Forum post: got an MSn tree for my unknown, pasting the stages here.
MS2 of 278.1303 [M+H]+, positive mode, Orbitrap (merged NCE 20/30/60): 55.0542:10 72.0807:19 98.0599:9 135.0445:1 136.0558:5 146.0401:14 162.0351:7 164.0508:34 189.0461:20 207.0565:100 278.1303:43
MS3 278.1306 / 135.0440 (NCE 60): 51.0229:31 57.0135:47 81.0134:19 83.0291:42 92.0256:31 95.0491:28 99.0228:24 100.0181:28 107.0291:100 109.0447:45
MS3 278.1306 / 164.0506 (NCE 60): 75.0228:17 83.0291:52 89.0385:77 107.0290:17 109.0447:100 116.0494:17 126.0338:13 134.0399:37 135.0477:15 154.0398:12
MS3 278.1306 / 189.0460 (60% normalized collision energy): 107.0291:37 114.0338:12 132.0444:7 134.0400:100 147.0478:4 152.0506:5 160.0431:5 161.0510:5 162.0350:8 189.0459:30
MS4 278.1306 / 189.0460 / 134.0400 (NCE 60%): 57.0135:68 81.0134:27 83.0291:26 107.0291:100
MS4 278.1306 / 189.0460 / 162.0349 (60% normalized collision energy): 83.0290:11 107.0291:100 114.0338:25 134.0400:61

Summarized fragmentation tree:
C14H17FN3O2+, minus C5H10N2O gives C9H7FNO+
C14H17FN3O2+, minus C4H11NO gives C10H6FN2O+, minus C2HNO gives C8H5FN+
C14H17FN3O2+, minus C4H11NO gives C10H6FN2O+, minus CHN gives C9H5FNO+
Q: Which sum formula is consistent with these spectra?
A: C14H16FN3O2
Q: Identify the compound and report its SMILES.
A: O=C1NCCc2c1ccc(NC(=O)N1CCCC1)c2F
Q: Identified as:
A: N-(5-fluoro-1-oxo-1,2,3,4-tetrahydroisoquinolin-6-yl)pyrrolidine-1-carboxamide
